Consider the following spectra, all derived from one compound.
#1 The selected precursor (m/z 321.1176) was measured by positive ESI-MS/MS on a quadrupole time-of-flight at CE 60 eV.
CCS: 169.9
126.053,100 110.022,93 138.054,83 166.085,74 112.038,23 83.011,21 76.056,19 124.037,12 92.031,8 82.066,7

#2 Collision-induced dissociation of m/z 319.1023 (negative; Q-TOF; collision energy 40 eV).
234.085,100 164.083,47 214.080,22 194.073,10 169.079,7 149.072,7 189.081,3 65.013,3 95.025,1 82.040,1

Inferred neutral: 320.1103 from 321.1176 as [M+H]+; 320.1096 from 319.1023 as [M-H]-
{"formula": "C12H15F3N4O3", "fragments": "from the [M-H]- precursor, 169.079 C8H10FN2O-; 164.083 C8H10N3O-; 149.072 C8H9N2O-", "smiles": "N(C(=O)C1CCCN(CC(F)(F)F)C1)c1cc(C(=O)O)[nH]n1"}
